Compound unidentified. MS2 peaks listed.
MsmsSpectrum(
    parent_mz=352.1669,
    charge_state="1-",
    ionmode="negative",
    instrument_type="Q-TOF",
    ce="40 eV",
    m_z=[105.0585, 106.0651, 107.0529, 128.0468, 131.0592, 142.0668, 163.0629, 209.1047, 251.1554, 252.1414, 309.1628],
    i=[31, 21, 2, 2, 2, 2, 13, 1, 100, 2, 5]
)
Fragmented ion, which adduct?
[M-H]-
Which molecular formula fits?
C20H23N3O3
Identify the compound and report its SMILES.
CC1CC(C(N)=O)c2ccccc2N1Cc1cccc(OCC(N)=O)c1
